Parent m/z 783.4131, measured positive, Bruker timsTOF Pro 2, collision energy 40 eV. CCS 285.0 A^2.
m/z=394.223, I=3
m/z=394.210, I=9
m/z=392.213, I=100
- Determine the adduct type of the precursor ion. [2M+H]+
- Monoisotopic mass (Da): 391.2042
- Elemental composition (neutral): C19H29N5O2S
